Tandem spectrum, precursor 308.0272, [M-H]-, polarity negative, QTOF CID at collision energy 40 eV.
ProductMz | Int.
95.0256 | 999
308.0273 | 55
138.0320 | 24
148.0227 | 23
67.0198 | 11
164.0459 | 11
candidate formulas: C13H12ClN3O2S (+1.9 ppm), C8H7ClF3N7O (-2.6 ppm), C9H10F6NO2P (-2.8 ppm), C8H12FN5O3S2 (-6.7 ppm), C8H6F3N5O5 (+7.7 ppm); 72 CHNOPSFCl formulas within 10 ppm
formula: C13H12ClN3O2S
fragments: 95.0256 C4H3N2O-
name: N-(2-chloro-4,5,6,7-tetrahydro-1-benzothiophen-4-yl)-6-oxo-1,6-dihydropyridazine-3-carboxamide
smiles: O=C(NC1CCCc2sc(Cl)cc21)c1ccc(=O)[nH]n1
